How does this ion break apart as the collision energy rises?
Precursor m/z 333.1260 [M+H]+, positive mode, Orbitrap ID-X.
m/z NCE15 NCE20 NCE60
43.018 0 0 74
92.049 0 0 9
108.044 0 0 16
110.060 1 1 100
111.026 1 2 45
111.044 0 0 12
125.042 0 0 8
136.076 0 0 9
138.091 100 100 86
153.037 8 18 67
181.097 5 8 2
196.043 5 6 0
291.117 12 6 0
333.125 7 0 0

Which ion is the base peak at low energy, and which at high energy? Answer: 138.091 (C8H12NO+) and 110.060 (C6H8NO+), respectively.
fragments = 291.117 C15H19N2O2S+; 153.037 C8H9OS+; 138.091 C8H12NO+; 111.026 C6H7S+; 110.060 C6H8NO+; 108.044 C6H6NO+; 43.018 C2H3O+
formula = C17H20N2O3S
smiles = CCOc1ccc(NC(=O)NCCc2ccc(C(C)=O)s2)cc1
